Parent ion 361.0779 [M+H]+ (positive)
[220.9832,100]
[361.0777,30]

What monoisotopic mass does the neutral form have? 360.0699. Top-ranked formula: C18H17ClN2O2S. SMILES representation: O=C1CC2CCN(C(=O)c3csc(-c4ccc(Cl)cc4)c3)CC2N1. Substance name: rac-(3aR,7aS)-6-[5-(4-chlorophenyl)thiophene-3-carbonyl]-octahydro-1H-pyrrolo[2,3-c]pyridin-2-one. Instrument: Bruker timsTOF Pro 2. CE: 20 eV. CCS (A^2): 188.1.
